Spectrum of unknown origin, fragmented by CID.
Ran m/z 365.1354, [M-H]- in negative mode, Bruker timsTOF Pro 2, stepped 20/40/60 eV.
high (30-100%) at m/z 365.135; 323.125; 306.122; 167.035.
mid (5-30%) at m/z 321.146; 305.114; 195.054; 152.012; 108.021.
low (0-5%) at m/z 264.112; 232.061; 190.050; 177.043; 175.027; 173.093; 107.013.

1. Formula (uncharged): C17H22N2O7
2. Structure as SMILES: O=C(C)N(CC(=O)O)CC1CN(C(=O)c2cc(OC)ccc2O)CCO1
3. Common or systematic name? 2-(N-{[4-(2-hydroxy-5-methoxybenzoyl)morpholin-2-yl]methyl}acetamido)acetic acid
